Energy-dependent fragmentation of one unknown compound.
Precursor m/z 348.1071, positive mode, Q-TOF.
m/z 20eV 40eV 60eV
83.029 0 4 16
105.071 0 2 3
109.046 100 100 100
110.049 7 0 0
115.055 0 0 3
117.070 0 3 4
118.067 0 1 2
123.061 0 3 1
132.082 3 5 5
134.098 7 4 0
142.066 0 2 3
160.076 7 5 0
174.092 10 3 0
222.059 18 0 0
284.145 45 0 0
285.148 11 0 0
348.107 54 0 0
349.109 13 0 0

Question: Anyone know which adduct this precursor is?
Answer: [M+H]+
Question: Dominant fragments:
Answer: 222.059 C11H12NO2S+, 109.046 C7H6F+
Question: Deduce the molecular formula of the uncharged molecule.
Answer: C18H18FNO3S
Question: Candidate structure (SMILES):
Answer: O=C(CS(=O)(=O)Cc1ccccc1F)N1CCc2ccccc2C1
